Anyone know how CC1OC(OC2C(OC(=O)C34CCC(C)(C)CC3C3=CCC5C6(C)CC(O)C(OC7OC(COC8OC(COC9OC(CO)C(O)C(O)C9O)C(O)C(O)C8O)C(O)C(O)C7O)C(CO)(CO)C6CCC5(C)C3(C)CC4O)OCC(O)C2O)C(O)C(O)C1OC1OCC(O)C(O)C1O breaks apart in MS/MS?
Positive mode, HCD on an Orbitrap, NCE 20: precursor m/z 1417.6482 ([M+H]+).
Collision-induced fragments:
521.3471 | 100; 485.3259 | 95; 503.3365 | 78; 309.1182 | 34 (C12H21O9+); 325.1134 | 26 (C12H21O10+); 279.1073 | 24 (C11H19O8+); 145.0493 | 23 (C6H9O4+); 295.1022 | 21 (C11H19O9+)
